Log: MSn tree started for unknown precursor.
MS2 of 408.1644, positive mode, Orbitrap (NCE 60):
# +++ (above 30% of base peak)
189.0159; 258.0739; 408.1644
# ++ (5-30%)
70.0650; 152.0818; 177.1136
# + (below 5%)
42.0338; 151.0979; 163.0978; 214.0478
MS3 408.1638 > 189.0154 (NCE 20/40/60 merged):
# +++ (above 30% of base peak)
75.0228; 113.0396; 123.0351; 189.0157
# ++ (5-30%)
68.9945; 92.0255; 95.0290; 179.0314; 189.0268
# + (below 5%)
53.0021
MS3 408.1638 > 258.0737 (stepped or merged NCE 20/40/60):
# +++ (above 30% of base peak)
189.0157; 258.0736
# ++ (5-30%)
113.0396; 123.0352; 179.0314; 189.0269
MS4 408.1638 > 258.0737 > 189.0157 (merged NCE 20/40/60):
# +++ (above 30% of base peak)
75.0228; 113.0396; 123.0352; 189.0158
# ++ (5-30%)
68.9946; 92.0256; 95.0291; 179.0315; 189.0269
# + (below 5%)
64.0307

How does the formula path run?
C19H21F3N5O2+ -(C11H17N5)-> C8H4F3O2+
C19H21F3N5O2+ -(C7H10N4)-> C12H11F3NO2+ -(C4H7N)-> C8H4F3O2+
The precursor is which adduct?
[M+H]+
Which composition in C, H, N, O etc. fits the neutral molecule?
C19H20F3N5O2
Can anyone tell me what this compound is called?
1-{3-METHYL-2H,3H-IMIDAZO[1,2-C]PYRIMIDIN-7-YL}-4-[3-(TRIFLUOROMETHOXY)BENZOYL]PIPERAZINE
Any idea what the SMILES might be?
CC1CN=C2C=C(N3CCN(C(=O)c4cccc(OC(F)(F)F)c4)CC3)N=CN21
